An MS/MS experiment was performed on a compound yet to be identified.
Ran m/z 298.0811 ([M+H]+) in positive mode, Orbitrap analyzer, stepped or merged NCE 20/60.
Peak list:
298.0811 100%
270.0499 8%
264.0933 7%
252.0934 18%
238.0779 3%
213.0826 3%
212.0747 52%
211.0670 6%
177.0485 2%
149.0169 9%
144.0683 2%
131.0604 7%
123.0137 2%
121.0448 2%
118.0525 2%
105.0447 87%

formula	C16H12FN3S
smiles	Fc1ccc(-c2nc3n(c2-c2ccncc2)CCS3)cc1
